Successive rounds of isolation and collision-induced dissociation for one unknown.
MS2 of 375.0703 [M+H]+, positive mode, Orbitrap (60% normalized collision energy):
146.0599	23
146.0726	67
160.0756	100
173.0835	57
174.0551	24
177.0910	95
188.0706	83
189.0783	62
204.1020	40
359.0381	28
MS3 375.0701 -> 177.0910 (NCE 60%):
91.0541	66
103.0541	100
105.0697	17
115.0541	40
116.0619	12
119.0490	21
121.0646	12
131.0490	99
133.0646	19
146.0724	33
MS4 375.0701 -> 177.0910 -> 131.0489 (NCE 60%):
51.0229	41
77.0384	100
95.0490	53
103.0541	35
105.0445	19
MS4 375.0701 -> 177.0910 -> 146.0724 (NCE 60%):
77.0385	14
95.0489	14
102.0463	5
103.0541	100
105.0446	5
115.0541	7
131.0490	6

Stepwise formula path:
C18H20BrN2O2+ -(C7H7BrN2)-> C11H13O2+ -(C2H6O)-> C9H7O+
C18H20BrN2O2+ -(C7H7BrN2)-> C11H13O2+ -(CH3O)-> C10H10O+
1. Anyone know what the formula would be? C18H19BrN2O2
2. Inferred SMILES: COc1cc2c(cc1OC)C(c1ccc(Br)cc1)=NNC(C)C2
